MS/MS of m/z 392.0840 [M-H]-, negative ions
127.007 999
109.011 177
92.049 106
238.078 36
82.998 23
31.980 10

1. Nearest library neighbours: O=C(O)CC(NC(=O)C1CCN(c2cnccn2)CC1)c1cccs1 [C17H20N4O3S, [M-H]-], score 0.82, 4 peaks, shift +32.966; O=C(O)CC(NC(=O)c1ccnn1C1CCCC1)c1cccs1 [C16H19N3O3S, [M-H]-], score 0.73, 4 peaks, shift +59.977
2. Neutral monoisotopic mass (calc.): 393.0914
3. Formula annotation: C18H20ClN3O3S
4. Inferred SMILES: O=C(O)CC(NC(=O)C1CCN(c2ccc(Cl)cn2)CC1)c1cccs1
5. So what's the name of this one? 3-{[1-(5-chloropyridin-2-yl)piperidin-4-yl]formamido}-3-(thiophen-2-yl)propanoic acid
6. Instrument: Bruker timsTOF Pro 2
7. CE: 60 eV
8. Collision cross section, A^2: 199.8
